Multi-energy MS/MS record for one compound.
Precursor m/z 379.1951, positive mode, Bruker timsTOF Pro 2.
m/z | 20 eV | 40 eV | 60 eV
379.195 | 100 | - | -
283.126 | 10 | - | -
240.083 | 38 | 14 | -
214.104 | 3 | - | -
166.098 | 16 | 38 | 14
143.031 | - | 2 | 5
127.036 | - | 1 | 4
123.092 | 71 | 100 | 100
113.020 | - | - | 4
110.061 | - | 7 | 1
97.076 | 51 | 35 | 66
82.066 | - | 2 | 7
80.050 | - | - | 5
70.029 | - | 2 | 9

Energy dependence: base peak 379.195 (C19H25F2N4O2+) at low CE -> 123.092 (C7H11N2+) at high CE.
{"adduct": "[M+H]+", "fragments": "240.083 C12H12F2NO2+, 166.098 C8H12N3O+, 123.092 C7H11N2+, 97.076 C5H9N2+", "formula": "C19H24F2N4O2", "smiles": "Cc1c(C(C)NC(=O)N2CCC(Oc3ccc(F)cc3F)CC2)cnn1C"}
